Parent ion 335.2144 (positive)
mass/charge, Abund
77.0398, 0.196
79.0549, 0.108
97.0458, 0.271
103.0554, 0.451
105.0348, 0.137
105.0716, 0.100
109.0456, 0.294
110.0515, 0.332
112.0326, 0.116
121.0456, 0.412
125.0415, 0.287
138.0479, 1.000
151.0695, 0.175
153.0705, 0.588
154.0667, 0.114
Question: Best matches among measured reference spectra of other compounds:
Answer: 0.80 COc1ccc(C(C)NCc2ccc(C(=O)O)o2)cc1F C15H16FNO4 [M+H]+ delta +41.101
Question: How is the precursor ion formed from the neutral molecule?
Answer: [M+H]+
Question: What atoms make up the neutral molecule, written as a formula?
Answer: C19H27FN2O2
Question: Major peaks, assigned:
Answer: 153.0705 C9H10FO+; 138.0479 C8H7FO+; 121.0456 C8H6F+
Question: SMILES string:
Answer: COc1cc(C(C)NC2CCN(C(=O)C3CCCC3)C2)ccc1F
Question: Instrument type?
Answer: Bruker timsTOF Pro 2
Question: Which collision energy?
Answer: 60 eV
